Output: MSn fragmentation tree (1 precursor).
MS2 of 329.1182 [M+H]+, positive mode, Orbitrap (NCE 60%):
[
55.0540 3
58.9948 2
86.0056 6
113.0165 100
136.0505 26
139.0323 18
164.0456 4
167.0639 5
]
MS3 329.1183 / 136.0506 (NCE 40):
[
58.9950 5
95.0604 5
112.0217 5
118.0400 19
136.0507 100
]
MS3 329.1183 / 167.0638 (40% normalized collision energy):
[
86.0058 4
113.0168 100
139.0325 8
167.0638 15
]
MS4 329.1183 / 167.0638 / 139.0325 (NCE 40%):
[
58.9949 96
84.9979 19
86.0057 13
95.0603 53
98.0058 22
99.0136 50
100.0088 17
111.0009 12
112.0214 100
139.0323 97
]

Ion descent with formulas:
C15H17N6OS+, minus C7H6N4O gives C8H11N2S+, minus C2H4 gives C6H7N2S+
{"formula": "C15H16N6OS", "smiles": "O=C(NC1CCN(c2nccs2)CC1)c1ccc2[nH]cnc2n1"}
